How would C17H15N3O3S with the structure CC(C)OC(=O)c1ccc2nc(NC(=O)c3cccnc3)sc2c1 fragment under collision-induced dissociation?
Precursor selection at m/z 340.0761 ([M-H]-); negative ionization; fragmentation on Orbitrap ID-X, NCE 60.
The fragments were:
x = np.array([41.9982, 57.9753, 135.0020, 148.0099, 150.0017, 191.9998, 193.9915, 211.0334, 226.0206, 227.0283, 229.0076, 253.0316, 254.0394, 298.0294])
intensity = np.array([11, 100, 3, 23, 6, 37, 4, 3, 13, 32, 4, 6, 93, 80])
ion = ["CNO-", "", "", "C7H4N2S-", "C7H4NOS-", "C8H4N2O2S-", "", "", "C12H6N2OS-", "C12H7N2OS-", "C11H5N2O2S-", "", "C13H8N3OS-", "C14H8N3O3S-"]
